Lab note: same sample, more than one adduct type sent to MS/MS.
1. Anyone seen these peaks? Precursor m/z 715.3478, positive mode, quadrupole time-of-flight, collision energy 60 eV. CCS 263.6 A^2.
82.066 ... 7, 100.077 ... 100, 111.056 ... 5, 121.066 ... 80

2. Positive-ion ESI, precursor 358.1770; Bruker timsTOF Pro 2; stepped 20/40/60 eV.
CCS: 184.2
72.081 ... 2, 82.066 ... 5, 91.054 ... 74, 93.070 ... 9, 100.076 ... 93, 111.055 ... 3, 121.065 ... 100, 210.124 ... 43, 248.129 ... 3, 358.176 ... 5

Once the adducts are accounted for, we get 357.1703 from 715.3478 as [2M+H]+; 357.1697 from 358.1770 as [M+H]+.
FORMULA	C19H23N3O4
FRAGMENTS	from the [2M+H]+ precursor, 121.066 C8H9O+; 111.056 C5H7N2O+; 100.077 C5H10NO+; 82.066 C5H8N+
SMILES	COc1ccccc1CC(=O)N1CCOC(C)C1c1nc(C2CC2)no1
NAME	1-[(2R,3S)-3-(3-cyclopropyl-1,2,4-oxadiazol-5-yl)-2-methylmorpholin-4-yl]-2-(2-methoxyphenyl)ethan-1-one
